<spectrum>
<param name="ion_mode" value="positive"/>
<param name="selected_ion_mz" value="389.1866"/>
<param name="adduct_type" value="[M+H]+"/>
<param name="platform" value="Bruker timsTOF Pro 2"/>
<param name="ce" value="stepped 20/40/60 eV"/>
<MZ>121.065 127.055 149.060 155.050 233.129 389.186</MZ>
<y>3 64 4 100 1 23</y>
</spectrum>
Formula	C24H24N2O3
Smiles	C1CN(Cc2ccc(C(=O)OC)cc2)CCN1C(=O)c1ccc2ccccc2c1
